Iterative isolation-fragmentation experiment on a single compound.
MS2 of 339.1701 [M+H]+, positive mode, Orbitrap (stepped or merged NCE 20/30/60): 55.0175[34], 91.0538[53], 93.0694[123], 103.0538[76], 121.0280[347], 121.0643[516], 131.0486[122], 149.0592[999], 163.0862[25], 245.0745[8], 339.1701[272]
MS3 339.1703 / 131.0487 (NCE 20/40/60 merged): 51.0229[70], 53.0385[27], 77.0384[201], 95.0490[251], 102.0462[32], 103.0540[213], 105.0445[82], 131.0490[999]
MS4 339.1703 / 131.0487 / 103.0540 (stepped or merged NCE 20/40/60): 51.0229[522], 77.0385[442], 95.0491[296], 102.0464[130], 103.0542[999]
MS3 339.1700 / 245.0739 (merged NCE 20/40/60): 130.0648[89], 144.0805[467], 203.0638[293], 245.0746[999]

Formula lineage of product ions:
C20H23N2O3+, minus C11H16N2O2 gives C9H7O+, minus CO gives C8H7+
1. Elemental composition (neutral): C20H22N2O3
2. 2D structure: CCOc1ccccc1C(=O)Nc1cccc(NC(=O)C2CC2)c1C
